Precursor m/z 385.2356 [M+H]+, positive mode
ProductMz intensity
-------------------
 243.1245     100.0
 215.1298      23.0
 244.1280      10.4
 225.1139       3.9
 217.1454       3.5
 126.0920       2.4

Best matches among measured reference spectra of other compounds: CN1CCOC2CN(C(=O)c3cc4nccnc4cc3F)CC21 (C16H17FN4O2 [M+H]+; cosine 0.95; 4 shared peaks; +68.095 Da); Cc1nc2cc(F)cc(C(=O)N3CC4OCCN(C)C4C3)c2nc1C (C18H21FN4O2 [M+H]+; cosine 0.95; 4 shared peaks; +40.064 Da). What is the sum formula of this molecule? C20H28N6O2. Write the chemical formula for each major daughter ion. 243.1245 C13H15N4O+, 225.1139 C13H13N4+, 215.1298 C12H15N4+. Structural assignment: Cc1cc(C)nc(-n2cc(C(=O)N3CCCC(CC(N)=O)C3)c(C(C)C)n2)n1. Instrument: Bruker timsTOF Pro 2. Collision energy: 40 eV. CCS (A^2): 196.1.
